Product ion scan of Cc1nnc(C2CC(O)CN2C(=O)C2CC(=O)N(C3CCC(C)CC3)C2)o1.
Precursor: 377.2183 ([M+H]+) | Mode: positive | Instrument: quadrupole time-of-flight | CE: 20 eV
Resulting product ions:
- Strong, > 30 %: 126.129,252.099,281.126,377.220
- Weak, ≤ 5 %: 86.061,111.056,142.051,170.093,208.134,226.144,293.187
